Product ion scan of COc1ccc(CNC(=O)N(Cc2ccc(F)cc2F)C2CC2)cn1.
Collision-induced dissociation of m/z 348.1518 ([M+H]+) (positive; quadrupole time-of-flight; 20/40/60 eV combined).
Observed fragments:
ms2 <- data.frame(mz = c(105.046, 108.045, 123.067, 127.036, 133.041, 150.043, 165.067, 348.154),
  intensity = c(4, 10, 4, 5, 13, 5, 100, 70),
  label = c(NA, NA, "C7H9NO+", "C7H5F2+", NA, "C7H6N2O2+", "C8H9N2O2+", "C18H20F2N3O2+"))
Collision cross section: 179.1
